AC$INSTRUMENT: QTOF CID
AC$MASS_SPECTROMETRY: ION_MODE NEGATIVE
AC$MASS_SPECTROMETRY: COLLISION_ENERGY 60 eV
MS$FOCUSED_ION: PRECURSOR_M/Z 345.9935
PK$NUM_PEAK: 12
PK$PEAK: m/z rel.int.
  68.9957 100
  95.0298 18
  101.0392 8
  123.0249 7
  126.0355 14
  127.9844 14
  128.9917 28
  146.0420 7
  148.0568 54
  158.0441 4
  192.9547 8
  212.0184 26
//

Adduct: [M-H]-
Formula: C11H10ClF4NO3S
Smiles: S(=O)(=O)(NC1(C(F)(F)F)CCOC1)c1ccc(F)cc1Cl
Name: 2-chloro-4-fluoro-N-[3-(trifluoromethyl)oxolan-3-yl]benzene-1-sulfonamide
